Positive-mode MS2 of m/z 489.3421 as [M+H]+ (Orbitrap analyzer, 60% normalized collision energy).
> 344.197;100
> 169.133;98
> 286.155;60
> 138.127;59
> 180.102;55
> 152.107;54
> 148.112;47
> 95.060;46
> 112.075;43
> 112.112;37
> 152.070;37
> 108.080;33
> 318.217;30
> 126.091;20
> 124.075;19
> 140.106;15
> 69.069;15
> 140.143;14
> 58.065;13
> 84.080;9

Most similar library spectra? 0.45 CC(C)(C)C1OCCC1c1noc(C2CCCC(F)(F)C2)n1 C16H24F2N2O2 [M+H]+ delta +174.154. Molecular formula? C27H44N4O4. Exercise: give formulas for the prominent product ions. 344.197 C19H26N3O3+; 286.155 C16H20N3O2+; 180.102 C10H14NO2+; 169.133 C9H17N2O+; 152.107 C9H14NO+; 148.112 C10H14N+; 138.127 C9H16N+; 95.060 C5H7N2+. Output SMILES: CCOC(=O)c1[nH]c(C)c(CCC(=O)N2CCCC(C(=O)NCCCN3CCCCCC3)C2)c1C.
